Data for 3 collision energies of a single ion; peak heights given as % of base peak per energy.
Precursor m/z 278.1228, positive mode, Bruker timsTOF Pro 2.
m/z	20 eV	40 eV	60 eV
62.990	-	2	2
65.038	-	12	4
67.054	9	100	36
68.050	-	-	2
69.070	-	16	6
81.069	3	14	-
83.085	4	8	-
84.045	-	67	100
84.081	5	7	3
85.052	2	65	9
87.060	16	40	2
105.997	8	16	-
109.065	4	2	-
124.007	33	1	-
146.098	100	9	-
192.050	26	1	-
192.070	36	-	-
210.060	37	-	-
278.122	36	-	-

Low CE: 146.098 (C7H13FNO+) most intense. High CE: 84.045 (C4H6NO+) most intense.
Question: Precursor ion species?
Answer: [M+H]+
Question: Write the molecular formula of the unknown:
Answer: C12H20FNO3S
Question: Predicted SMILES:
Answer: O=C(CS(=O)(=O)C1CCCC1)NC1CC(CF)C1
